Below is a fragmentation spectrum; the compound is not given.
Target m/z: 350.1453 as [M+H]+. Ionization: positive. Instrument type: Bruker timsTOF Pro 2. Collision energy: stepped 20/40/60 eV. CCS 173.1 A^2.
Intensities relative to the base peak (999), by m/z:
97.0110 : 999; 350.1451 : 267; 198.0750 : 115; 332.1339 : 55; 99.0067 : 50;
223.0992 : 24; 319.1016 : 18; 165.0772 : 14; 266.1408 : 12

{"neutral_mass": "349.1373", "precursor_ion": "C16H21FN5OS+", "fragments": "332.1339 C16H19FN5S+, 198.0750 C10H13FNS+, 97.0110 C5H5S+", "neutral_losses": "H2O (water) to 332.1339", "formula": "C16H20FN5OS", "rdbe": "9", "groups": "amide; tertiary amine; aniline nitrogen; pyrrolidine; thiophene", "smiles": "CN(CC1CC(F)CN1Cc1cccs1)C(=O)c1nccnc1N"}
